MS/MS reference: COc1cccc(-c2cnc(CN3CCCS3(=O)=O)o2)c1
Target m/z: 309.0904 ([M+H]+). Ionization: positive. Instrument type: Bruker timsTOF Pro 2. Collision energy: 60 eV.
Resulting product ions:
>30%	77.0387, 90.0469, 103.0548, 118.0419, 133.0654
5-30%	79.0542, 105.0704, 107.0499
Collision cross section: 171.9
